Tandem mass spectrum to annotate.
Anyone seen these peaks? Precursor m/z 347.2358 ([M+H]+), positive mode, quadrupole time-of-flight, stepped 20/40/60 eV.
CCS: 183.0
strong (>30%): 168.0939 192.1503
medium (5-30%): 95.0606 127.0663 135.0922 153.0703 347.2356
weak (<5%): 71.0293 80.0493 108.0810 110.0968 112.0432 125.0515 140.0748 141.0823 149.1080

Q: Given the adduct [M+H]+, what is the neutral mass? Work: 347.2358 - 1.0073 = 346.2285 Da.
A 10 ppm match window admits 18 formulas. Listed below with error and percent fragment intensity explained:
C18H27FN6 +1.2 ppm, 100%
C15H28F2N6O -2.1 ppm, 95%
C15H31FN6S -8.6 ppm, 95%
The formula C18H27FN6 best accounts for the observed fragments, at +1.2 ppm and RDBE 8.
Annotated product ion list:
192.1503 C11H18N3+, loss of C7H10FN3
168.0939 C8H11FN3+, loss of C10H17N3
135.0922 C8H11N2+, loss of C10H17FN4
127.0663 C6H8FN2+, loss of C12H20N4
95.0606 C5H7N2+, loss of C13H21FN4
Candidate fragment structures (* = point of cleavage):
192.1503 *CC1CCCN(C)C1c1cnn(C)c1
168.0939 *CN(C)c1ncnc(CC)c1F
127.0663 *c1ncnc(CC)c1F
95.0606 *C(*)c1cnn(C)c1
Result: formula C18H27FN6, SMILES CCc1ncnc(N(C)CC2CCCN(C)C2c2cnn(C)c2)c1F
